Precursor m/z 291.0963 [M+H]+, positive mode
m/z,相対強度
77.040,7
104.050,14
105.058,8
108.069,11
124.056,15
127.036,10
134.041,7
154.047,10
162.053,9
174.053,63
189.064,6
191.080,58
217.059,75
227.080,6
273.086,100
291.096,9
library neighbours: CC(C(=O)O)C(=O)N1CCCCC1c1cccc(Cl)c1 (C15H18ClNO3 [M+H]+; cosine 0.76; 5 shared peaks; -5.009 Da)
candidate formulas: C10H18F3O4P (-1.6 ppm), C12H16F2N2O2S (-3.6 ppm), C12H13F3N2O3 (+4.1 ppm), C8H12F2N8S (+5.7 ppm), C15H12F2N2O2 (+8.1 ppm); 45 CHNOPSFCl formulas within 10 ppm
formula: C12H13F3N2O3
neutral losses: H2O (water) to 273.086
groups: carboxylic acid, amide, aniline nitrogen, benzene ring, trifluoromethyl
name: 2-methyl-2-({3-[(2,2,2-trifluoroethyl)amino]phenyl}carbamoyl)acetic acid
smiles: CC(C(=O)O)C(=O)Nc1cccc(NCC(F)(F)F)c1
instrument: Bruker timsTOF Pro 2
collision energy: 20/40/60 eV combined
ccs: 162.7
